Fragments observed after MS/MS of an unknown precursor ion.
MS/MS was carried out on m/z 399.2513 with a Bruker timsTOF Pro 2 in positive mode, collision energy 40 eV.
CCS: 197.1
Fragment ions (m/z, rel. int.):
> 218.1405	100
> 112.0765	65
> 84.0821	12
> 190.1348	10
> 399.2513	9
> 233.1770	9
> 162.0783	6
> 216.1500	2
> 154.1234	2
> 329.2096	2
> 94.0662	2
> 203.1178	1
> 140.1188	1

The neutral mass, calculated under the [M+H]+ assumption, is 399.2513 - 1.0073 = 398.2440 Da.
Exam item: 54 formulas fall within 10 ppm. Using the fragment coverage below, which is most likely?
C18H31FN6O3 -0.4 ppm, 100%
C19H35N4O3P -1.6 ppm, 100%
C21H30N6O2 +2.5 ppm, 100%
Equal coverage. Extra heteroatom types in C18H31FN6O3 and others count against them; C21H30N6O2 stands (+2.5 ppm, RDBE 10).
Explained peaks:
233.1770 C13H21N4+, loss of C8H10N2O2
218.1405 C11H16N5+, loss of C10H15NO2
190.1348 C11H16N3+, loss of C10H15N3O2
162.0783 C7H8N5+, loss of C14H23NO2
112.0765 C6H10NO+, loss of C15H21N5O
84.0821 C5H10N+, loss of C16H21N5O2; tetrahydropyridinium (piperidine type)
These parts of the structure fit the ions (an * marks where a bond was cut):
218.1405 *Nc1cc(C(C)(C)C)nn1-c1ncccn1
162.0783 *Nc1cc(*)nn1-c1ncccn1
84.0821 *C1CCN(*)CC1
So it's CC(C)C(=O)N1CCC(C(=O)Nc2cc(C(C)(C)C)nn2-c2ncccn2)CC1, which fits C21H30N6O2.
